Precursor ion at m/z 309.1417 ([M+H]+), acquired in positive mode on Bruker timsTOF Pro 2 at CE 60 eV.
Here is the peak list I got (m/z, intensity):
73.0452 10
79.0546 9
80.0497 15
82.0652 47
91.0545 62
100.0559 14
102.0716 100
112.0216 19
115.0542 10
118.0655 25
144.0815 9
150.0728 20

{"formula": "C16H18F2N2O2", "smiles": "Cc1ccc(-c2cc(CN3CCC(OC(F)F)C3)on2)cc1"}
